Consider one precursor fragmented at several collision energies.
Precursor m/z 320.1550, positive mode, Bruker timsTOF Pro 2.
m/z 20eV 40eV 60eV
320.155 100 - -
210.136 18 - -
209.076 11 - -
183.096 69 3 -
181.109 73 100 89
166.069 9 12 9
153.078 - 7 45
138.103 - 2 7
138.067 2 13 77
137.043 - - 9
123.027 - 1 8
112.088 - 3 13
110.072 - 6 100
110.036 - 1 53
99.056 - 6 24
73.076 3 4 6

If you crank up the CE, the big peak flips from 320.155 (C15H22N5OS+) to 110.072 (C5H8N3+).
{"adduct": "[M+H]+", "fragments": "210.136 C9H16N5O+; 209.076 C10H13N2OS+; 183.096 C9H15N2S+; 181.109 C8H13N4O+; 166.069 C9H12NS+; 153.078 C6H9N4O+; 138.067 C6H8N3O+; 112.088 C5H10N3+", "formula": "C15H21N5OS", "smiles": "C(CNC(=O)Nc1cnn(CC)c1)N1CCc2sccc2C1"}
